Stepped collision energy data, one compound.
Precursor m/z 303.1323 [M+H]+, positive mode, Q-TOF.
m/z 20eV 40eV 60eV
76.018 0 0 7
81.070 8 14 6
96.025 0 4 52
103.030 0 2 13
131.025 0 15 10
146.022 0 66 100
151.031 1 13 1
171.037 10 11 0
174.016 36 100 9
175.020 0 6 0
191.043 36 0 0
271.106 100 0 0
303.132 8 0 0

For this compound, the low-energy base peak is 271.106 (C13H14F3N2O+) and the high-energy base peak is 146.022 (C6H3F3N+).
Proposed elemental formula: C14H17F3N2O2. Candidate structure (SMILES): N(C(=O)c1cccnc1C(F)(F)F)C1CCCC(OC)C1.
